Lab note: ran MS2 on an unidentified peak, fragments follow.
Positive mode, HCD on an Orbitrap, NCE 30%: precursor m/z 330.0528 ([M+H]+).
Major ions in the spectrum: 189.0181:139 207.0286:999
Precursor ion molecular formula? C17H13ClNO4+
Fragment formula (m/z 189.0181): C10H5O4+
Loss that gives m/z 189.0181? C7H8ClN
Which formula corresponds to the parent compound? C17H12ClNO4
Equivalents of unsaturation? 12
Predicted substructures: amide; phenol; benzene ring; aryl chloride
Canonical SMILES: Cc1ccc(Cl)cc1NC(=O)c1cc2ccc(O)cc2oc1=O
Compound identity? N-(5-chloro-2-methylphenyl)-7-hydroxy-2-oxo-2H-chromene-3-carboxamide
